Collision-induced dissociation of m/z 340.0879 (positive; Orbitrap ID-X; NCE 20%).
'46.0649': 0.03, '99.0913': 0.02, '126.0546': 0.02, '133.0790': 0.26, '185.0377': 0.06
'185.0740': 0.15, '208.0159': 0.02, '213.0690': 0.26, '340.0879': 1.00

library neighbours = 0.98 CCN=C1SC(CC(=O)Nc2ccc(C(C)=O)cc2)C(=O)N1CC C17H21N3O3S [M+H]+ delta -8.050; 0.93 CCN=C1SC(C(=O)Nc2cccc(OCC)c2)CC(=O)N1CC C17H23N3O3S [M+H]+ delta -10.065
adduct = [M+H]+
formula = C15H18ClN3O2S
fragments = 213.0690 C9H13N2O2S+, 185.0740 C8H13N2OS+, 185.0377 C7H9N2O2S+, 133.0790 C5H13N2S+
smiles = CCN=C1SC(C(=O)Nc2ccc(Cl)cc2)CC(=O)N1CC
